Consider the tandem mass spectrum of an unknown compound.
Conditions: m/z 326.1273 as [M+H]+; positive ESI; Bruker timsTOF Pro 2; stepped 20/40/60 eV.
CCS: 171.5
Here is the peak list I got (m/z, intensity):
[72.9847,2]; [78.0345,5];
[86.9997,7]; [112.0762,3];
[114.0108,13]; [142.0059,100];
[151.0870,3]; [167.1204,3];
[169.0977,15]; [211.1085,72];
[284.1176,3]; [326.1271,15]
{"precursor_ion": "C15H21ClN3O3+", "neutral_losses": "C2H2O (ketene) to 284.1176", "formula": "C15H20ClN3O3", "smiles": "c1c(Cl)cn(C)c1C(=O)N1CCC2OCCN(C(C)=O)C2C1", "name": "1-[6-(4-chloro-1-methyl-1H-pyrrole-2-carbonyl)-octahydro-2H-pyrido[4,3-b][1,4]oxazin-4-yl]ethan-1-one"}
